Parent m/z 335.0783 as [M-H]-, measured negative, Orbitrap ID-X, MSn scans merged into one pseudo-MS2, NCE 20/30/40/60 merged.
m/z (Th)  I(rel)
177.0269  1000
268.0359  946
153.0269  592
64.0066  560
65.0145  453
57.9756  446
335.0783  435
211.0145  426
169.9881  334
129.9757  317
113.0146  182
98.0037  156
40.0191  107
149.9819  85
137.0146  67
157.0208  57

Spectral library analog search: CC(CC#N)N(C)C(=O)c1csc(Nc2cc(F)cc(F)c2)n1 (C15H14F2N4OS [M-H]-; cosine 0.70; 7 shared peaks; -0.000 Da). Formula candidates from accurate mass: C15H14F2N4OS (-0.2 ppm), C9H22ClFN4O2S2 (-0.3 ppm), C16H16O8 (+3.2 ppm), C9H17Cl2F3N6 (+3.5 ppm), C10H14F6N4S (+3.7 ppm); 50 CHNOPSFCl formulas within 5 ppm. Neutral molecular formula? C15H14F2N4OS. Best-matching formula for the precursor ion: C15H13F2N4OS-. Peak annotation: 268.0359 C11H8F2N3OS-; 211.0145 C9H5F2N2S-; 40.0191 C2H2N-. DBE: 10. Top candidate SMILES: c1(C(=O)N(C)CC(C)C#N)csc(Nc2cc(F)cc(F)c2)n1.
